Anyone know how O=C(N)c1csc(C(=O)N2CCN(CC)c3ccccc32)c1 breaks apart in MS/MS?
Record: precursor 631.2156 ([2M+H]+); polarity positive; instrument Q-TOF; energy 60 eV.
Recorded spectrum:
147.0929: 20 = C9H11N2+ | 153.9962: 49 = C6H4NO2S+ | 162.1159: 100 = C10H14N2+
CCS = 235.8
